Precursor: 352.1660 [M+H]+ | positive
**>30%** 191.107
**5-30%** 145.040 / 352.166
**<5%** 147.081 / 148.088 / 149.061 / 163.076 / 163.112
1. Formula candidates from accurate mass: C20H21N3O3 (+1.2 ppm), C14H27Cl2N5O (-1.5 ppm), C13H18FN9O2 (+5.6 ppm), C20H21F4N (-6.5 ppm); 52 CHNOPSFCl formulas within 10 ppm
2. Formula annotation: C20H21N3O3
3. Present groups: amide, benzene ring, imidazole
4. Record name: N-[(5-ethoxy-2-methyl-2,3-dihydro-1-benzofuran-6-yl)methyl]-1H-1,3-benzodiazole-5-carboxamide
5. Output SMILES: CCOc1cc2c(cc1CNC(=O)c1ccc3[nH]cnc3c1)OC(C)C2
6. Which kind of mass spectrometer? Bruker timsTOF Pro 2
7. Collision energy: 20 eV
8. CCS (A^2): 190.7
